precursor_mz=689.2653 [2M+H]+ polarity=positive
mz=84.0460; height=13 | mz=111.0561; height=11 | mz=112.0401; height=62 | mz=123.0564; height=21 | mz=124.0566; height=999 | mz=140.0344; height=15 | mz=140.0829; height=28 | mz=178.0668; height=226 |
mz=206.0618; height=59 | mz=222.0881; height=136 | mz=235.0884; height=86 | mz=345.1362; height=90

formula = C17H17FN4O3
rdbe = 11
smiles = O=C(NCc1nc(C2CC2)no1)C1CC(=O)N(c2ccc(F)cc2)C1
instrument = Bruker timsTOF Pro 2
collision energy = 60 eV
ccs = 244.3
